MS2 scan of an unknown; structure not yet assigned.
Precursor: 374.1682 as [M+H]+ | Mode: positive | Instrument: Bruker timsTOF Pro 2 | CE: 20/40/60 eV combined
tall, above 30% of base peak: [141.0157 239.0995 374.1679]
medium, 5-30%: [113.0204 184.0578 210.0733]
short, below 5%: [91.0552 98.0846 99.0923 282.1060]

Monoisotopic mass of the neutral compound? 373.1602. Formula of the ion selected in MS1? C20H22F2N3O2+. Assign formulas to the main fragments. 239.0995 C12H13F2N2O+, 210.0733 C11H10F2NO+, 184.0578 C9H8F2NO+, 141.0157 C7H3F2O+, 113.0204 C6H3F2+. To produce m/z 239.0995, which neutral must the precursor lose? C8H9NO. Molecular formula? C20H21F2N3O2. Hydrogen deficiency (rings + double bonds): 11. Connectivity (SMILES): O=C(CN1CCN(C(=O)c2c(F)cccc2F)CC1)NCc1ccccc1.
